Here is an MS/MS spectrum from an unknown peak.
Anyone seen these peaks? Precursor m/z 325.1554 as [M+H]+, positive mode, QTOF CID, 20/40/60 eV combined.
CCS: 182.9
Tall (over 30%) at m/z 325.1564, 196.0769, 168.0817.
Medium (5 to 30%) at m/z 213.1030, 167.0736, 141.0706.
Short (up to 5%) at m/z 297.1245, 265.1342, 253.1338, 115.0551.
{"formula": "C19H20N2O3", "smiles": "c1cccc(-c2ccc(C(=O)NC3(CC(=O)O)CCC3)c(C)n2)c1"}
